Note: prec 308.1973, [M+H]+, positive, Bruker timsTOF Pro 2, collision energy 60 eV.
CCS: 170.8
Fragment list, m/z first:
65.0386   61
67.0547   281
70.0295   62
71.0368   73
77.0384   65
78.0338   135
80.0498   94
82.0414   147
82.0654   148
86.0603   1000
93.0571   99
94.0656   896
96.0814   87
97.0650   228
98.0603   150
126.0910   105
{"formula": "C16H25N3O3", "name": "2-[(2R,4R)-4-methoxy-2-[(pyridin-3-yloxy)methyl]pyrrolidin-1-yl]-N-propylacetamide", "smiles": "CCCNC(=O)CN1CC(OC)CC1COc1cccnc1"}
